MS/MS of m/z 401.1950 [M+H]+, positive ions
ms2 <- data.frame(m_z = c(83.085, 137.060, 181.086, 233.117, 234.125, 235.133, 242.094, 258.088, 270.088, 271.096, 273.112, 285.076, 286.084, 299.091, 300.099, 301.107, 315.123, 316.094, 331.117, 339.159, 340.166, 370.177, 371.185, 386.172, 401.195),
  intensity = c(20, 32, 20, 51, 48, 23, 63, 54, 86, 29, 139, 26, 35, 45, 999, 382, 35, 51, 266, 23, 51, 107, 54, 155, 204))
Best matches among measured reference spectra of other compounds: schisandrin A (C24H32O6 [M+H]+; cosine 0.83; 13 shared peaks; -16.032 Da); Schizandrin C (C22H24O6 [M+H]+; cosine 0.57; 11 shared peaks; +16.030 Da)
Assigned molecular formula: C23H28O6
Class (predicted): Hydrolyzable tannins
Please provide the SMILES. COc1cc2c(c(OC)c1OC)-c1c(cc3c(c1OC)OCO3)CC(C)C(C)C2
Usual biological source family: Schisandraceae
Instrument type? Orbitrap ID-X
Energy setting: NCE 30%
